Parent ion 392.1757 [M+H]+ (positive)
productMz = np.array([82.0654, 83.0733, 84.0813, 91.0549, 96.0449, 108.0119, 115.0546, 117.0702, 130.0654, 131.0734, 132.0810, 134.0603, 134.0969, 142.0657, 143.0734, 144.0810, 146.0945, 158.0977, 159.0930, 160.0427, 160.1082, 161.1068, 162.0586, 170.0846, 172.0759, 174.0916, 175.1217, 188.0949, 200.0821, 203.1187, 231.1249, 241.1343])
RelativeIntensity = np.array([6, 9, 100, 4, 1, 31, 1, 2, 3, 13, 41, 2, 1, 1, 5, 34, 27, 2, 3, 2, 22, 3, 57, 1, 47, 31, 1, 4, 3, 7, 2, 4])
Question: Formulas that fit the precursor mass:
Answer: C18H25N5O3S (+1.6 ppm), C18H28ClF2N3S (+6.1 ppm), C15H27Cl2N7O (+7.7 ppm), C10H26FN7O6S (+8.9 ppm); 97 CHNOPSFCl formulas within 10 ppm
Question: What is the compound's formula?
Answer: C18H25N5O3S
Question: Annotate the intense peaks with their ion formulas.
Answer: 162.0586 C6H12NO2S+, 108.0119 C2H6NO2S+, 84.0813 C5H10N+, 83.0733 C5H9N+, 82.0654 C5H8N+
Question: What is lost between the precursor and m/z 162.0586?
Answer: C12H14N4O
Question: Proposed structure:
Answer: Cc1ccc(-n2nnc(C(=O)N(C)C3CCN(S(C)(=O)=O)CC3)c2C)cc1
Question: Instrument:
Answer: Bruker timsTOF Pro 2
Question: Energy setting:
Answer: 40 eV
Question: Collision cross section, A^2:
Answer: 191.6
